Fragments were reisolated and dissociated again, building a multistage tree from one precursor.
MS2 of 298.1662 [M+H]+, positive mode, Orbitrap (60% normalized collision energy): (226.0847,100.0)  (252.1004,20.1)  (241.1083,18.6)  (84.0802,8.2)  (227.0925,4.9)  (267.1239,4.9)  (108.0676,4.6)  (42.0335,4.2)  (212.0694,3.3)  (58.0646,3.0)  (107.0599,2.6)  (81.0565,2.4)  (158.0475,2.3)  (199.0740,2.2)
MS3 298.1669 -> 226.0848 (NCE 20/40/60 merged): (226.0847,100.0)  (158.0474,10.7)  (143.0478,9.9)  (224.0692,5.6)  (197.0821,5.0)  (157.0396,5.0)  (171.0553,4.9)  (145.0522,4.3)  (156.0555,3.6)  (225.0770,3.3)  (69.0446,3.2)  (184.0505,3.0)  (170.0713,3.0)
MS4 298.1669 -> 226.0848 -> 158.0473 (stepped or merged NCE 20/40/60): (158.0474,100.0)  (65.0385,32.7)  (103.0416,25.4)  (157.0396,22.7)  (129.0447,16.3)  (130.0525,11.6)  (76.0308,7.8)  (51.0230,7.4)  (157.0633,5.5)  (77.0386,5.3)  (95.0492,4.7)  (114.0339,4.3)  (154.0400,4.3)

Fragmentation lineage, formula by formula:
C16H20N5O+ -(C4H10N)-> C12H10N4O+
Q: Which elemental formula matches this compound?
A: C16H19N5O
Q: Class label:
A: Amines
Q: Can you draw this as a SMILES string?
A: CN1CCN(c2cc3c(nn2)Oc2ccccc2N3C)CC1
Q: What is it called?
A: Pipofezine
